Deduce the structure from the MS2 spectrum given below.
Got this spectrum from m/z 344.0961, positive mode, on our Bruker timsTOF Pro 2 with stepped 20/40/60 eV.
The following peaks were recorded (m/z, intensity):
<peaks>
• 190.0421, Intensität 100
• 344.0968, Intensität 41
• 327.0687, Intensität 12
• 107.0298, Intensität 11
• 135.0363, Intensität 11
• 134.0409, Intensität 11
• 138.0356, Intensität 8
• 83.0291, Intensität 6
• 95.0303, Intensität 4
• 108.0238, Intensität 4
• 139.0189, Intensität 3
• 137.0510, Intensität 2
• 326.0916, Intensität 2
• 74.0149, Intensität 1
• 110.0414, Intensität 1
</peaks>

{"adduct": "[M+H]+", "neutral_mass": "343.0881", "precursor_ion": "C16H12F2N5O2+", "fragments": "327.0687 C16H9F2N4O2+, 108.0238 C6H3FN+", "neutral_losses": "H3N (ammonia) to 327.0687", "formula": "C16H11F2N5O2", "rdbe": "13", "groups": "amide, benzene ring, aryl fluoride", "smiles": "NC(=O)c1ccc(NC(=O)c2cnn(-c3ccc(F)cc3)n2)c(F)c1"}
